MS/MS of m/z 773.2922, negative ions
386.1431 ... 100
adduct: [2M-H]-
neutral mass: 387.1495
formula: C22H18FN5O
precursor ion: C44H35F2N10O2-
instrument: Bruker timsTOF Pro 2
collision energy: 20 eV
ccs: 284.9
